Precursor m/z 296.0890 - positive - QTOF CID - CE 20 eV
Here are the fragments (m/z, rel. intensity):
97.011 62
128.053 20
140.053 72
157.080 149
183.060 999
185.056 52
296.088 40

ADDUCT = [M+H]+
FORMULA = C13H17N3OS2
SMILES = Cc1nc(CCNC(=O)NCc2cccs2)sc1C
